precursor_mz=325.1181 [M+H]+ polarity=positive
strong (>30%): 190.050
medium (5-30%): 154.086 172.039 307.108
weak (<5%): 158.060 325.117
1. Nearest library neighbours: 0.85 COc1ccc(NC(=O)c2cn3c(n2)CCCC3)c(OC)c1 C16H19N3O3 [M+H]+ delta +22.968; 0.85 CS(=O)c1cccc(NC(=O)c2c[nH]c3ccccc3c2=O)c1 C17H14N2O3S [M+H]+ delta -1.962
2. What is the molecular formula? C18H16N2O4
3. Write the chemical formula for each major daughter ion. 307.108 C18H15N2O3+; 172.039 C10H6NO2+; 154.086 C8H12NO2+
4. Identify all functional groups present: amide; methoxy; benzene ring; pyridine
5. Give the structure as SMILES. COc1ccc(NC(=O)c2c[nH]c3ccccc3c2=O)c(OC)c1
6. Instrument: Orbitrap ID-X
7. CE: NCE 30
